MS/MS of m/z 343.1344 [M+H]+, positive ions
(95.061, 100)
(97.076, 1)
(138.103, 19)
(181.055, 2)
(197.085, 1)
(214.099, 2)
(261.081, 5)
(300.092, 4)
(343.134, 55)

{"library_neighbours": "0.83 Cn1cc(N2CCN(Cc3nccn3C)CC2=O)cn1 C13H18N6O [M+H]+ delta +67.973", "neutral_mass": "342.1263", "candidate_formulas": "C14H23N4O2PS (-2.4 ppm), C16H18N6OS (+2.5 ppm), C21H20F2S (+5.1 ppm), C17H19N4O2P (+7.5 ppm), C13H14N10O2 (-8.8 ppm); 72 CHNOPSFCl formulas within 10 ppm", "formula": "C16H18N6OS", "fragments": "261.081 C12H13N4OS+, 138.103 C7H12N3+, 95.061 C5H7N2+", "smiles": "CN(Cc1nnc(C(=O)Nc2ccccc2)s1)Cc1nccn1C", "instrument": "Bruker timsTOF Pro 2", "collision_energy": "20 eV", "ccs": "186.1"}
